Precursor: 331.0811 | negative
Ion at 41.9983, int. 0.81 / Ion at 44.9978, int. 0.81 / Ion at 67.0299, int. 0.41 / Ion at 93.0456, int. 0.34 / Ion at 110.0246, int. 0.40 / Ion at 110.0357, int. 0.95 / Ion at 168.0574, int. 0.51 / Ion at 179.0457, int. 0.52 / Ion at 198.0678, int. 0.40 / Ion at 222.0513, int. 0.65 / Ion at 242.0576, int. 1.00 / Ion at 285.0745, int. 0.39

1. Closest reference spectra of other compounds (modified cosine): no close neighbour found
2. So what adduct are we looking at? [M+HCOO]-
3. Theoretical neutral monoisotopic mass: 286.0826
4. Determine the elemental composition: C9H11FN6O4
5. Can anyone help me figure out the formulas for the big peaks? 242.0576 C9H9FN3O4-, 222.0513 C9H8N3O4-, 168.0574 C7H7FN3O-, 110.0357 C4H4N3O-, 41.9983 CNO-
6. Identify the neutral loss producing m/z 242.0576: CH3N3O2
7. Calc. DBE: 7
8. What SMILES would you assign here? [N-]=[N+]=NC1(CO)OC(n2ccc(N)nc2=O)C(F)C1O
9. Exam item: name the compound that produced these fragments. Azvudine
10. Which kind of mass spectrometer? Orbitrap ID-X, MSn scans merged into one pseudo-MS2
11. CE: stepped or merged NCE 15/20/40/60
